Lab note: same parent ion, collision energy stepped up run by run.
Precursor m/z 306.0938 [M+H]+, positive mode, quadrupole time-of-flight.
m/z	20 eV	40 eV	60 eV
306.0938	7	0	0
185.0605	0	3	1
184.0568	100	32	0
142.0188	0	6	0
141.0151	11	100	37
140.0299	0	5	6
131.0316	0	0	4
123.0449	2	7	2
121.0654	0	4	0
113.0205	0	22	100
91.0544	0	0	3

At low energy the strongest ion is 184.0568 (C9H8F2NO+), but at high energy 113.0205 (C6H3F2+) outgrows it.
Annotate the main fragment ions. 184.0568 C9H8F2NO+, 141.0151 C7H3F2O+, 113.0205 C6H3F2+. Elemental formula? C16H13F2NO3. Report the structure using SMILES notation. O=C(c1cc(F)cc(F)c1)N1CCOc2cc(O)ccc2C1.
